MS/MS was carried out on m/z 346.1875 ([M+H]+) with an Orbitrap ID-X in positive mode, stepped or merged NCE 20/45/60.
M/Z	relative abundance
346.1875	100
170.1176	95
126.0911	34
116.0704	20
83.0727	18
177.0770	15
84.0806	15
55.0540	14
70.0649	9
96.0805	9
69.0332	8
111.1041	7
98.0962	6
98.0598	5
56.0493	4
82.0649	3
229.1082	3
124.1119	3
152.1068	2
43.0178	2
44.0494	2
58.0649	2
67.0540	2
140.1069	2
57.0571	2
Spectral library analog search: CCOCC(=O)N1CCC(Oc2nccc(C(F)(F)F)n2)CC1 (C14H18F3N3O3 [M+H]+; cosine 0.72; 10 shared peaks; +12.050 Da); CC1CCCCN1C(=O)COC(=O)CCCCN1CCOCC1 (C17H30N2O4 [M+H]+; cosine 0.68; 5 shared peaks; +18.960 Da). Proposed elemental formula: C17H23N5O3. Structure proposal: O(c1ncc(-c2cnn(C)c2)cn1)C1CCN(C2COCC2O)CC1. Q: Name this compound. 4-(4-{[5-(1-methyl-1H-pyrazol-4-yl)pyrimidin-2-yl]oxy}piperidin-1-yl)oxolan-3-ol.
